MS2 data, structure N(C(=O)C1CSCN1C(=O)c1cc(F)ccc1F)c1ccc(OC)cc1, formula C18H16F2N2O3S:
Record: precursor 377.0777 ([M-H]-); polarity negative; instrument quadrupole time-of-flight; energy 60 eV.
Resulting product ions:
# above 30% of base peak
84.976 93.015 107.038 113.021 134.025
# 5-30%
73.009 193.021 202.038 226.054
# below 5%
136.019 162.037 237.047
CCS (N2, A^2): 184.8
